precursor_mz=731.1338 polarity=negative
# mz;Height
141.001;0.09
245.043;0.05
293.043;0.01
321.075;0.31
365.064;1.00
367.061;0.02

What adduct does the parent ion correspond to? [2M-H]-
So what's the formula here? C16H18N2O4S2
Precursor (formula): C32H35N4O8S4-
Main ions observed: 365.064 C16H17N2O4S2-, 141.001 C6H5O2S-
Output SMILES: O=C(O)c1ccc(S(=O)(=O)N2CCN(Cc3cccs3)CC2)cc1
Identify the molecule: 4-({4-[(thiophen-2-yl)methyl]piperazin-1-yl}sulfonyl)benzoic acid
Instrument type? Bruker timsTOF Pro 2
CE: stepped 20/40/60 eV
Collision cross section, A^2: 253.2
